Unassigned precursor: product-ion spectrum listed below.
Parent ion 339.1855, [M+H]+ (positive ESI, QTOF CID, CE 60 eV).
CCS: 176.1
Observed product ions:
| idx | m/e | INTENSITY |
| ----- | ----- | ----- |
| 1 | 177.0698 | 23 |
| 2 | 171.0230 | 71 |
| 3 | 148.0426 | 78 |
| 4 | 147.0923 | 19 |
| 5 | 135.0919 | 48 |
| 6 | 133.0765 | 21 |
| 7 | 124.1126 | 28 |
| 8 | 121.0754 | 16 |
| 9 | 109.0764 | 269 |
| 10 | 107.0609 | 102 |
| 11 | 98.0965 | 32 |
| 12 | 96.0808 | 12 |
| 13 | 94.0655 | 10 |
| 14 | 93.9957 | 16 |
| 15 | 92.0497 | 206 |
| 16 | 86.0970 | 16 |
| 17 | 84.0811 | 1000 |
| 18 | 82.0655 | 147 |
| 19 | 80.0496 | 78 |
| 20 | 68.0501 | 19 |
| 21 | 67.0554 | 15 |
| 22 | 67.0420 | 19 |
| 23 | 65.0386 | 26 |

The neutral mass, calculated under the [M+H]+ assumption, is 339.1855 - 1.0073 = 338.1782 Da.
Elemental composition C16H26N4O2S (+1.7 ppm, RDBE 6), picked from 36 formulas within 10 ppm.
Explaining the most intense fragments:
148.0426 C5H10NO2S+, loss of C11H17N3
109.0764 C6H9N2+, loss of C10H18N2O2S
107.0609 C6H7N2+, loss of C10H20N2O2S
92.0497 C6H6N+, loss of C10H21N3O2S
84.0811 C5H10N+, loss of C11H17N3O2S; tetrahydropyridinium (piperidine type)
82.0655 C5H8N+, loss of C11H19N3O2S
80.0496 C5H6N+, loss of C11H21N3O2S
Rough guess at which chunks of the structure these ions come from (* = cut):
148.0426 *S(=O)(=O)N1CCCCC1
109.0764 *Nc1cccc(C)n1
107.0609 *Nc1cccc(C)n1
92.0497 *c1cccc(C)n1
Our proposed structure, Cc1cccc(NC2CCN(S(=O)(=O)N3CCCCC3)CC2)n1, matches the formula C16H26N4O2S.
